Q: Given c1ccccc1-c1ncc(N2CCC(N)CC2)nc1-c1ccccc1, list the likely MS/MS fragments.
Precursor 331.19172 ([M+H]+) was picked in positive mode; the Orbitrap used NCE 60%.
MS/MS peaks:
<pre>
[55.05407,130] = C4H7+
[103.05394,43]
[104.04923,47]
[128.04919,132]
[146.05973,37]
[155.06014,34] = C10H7N2+
[177.06968,36]
[183.09144,35]
[203.07248,27]
[204.08054,400]
[220.09928,27] = C15H12N2+
[231.09143,105] = C16H11N2+
[233.10701,75] = C16H13N2+
[260.11769,1000] = C17H14N3+
[286.13346,118] = C19H16N3+
[314.16422,44] = C21H20N3+
</pre>
